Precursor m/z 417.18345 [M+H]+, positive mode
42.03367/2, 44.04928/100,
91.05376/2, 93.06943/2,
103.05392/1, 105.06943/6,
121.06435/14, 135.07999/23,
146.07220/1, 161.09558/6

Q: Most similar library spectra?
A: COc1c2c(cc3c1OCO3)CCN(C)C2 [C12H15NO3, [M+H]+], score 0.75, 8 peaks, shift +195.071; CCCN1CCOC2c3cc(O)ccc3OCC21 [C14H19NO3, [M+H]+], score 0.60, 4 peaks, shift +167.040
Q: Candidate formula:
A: C22H28N2O4S
Q: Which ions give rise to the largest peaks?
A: 161.09558 C11H13O+; 135.07999 C9H11O+; 121.06435 C8H9O+; 105.06943 C8H9+; 44.04928 C2H6N+
Q: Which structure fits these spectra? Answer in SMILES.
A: CCS(=O)(=O)c1ccc(C(C)NC(=O)N2CCCc3cc(OC)ccc3C2)cc1
Q: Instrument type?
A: Orbitrap ID-X
Q: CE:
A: 60% (normalized)
